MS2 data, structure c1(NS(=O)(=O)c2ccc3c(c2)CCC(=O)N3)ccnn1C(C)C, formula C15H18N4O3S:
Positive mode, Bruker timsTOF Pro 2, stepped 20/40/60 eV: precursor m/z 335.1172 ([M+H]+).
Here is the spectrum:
INTENSE (> 30 %): [293.0706 [C12H13N4O3S+] 227.0931]
MODERATE (5–30 %): [335.1175 [C15H19N4O3S+] 295.0681 210.0222 [C9H8NO3S+] 200.0821 172.0846 170.0008 [C5H4N3O2S+] 162.0557 148.0762 [C9H10NO+] 147.0685 146.0608 [C9H8NO+] 134.0608 [C8H8NO+] 119.0735 [C8H9N+] 118.0658 [C8H8N+] 117.0576 [C8H7N+] 104.0502 [C7H6N+] 92.0623 [C7H8+] 91.0548 [C7H7+] 83.0480]
CCS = 182.2
